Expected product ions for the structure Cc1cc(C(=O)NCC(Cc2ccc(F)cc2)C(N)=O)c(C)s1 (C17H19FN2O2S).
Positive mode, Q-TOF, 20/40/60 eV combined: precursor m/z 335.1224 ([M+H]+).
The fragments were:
{"mz_array": [67.055, 77.039, 111.027, 135.061, 139.022, 141.018, 318.096], "intensity_array": [2, 4, 11, 3, 100, 5, 20], "assignment": ["", "C6H5+", "C6H7S+", "C9H8F+", "", "", "C17H17FNO2S+"]}
